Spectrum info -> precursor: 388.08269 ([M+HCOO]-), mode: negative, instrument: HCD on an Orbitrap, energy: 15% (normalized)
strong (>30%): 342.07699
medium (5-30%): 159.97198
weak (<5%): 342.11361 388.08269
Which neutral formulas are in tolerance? C12H15FN5O4P (-0.2 ppm), C13H15ClFN5O3 (-0.8 ppm), C15H19Cl2N3O2 (-2.8 ppm), C9H16F2N5O5P (-3.6 ppm); 44 CHNOPSFCl formulas within 5 ppm
Provide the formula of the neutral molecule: C15H19Cl2N3O2
In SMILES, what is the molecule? O=C(Nc1ccc(Cl)c(Cl)c1)NC1CN(C2CCOCC2)C1
